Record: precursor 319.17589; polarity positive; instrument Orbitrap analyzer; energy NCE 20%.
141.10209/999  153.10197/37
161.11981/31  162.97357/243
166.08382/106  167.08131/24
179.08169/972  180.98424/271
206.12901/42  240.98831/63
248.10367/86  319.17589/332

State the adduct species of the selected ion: [M+H]+. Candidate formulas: C16H30O2S2 (-0.3 ppm), C10H23N8O2P (+1.4 ppm), C16H22N4O3 (-1.8 ppm), C11H25F3N4OS (-4.7 ppm); 14 CHNOPSFCl formulas within 5 ppm. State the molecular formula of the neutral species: C16H22N4O3. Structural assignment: COCCc1ccnc(NC(=O)N2CC(NC(=O)C3CC3)C2)c1.
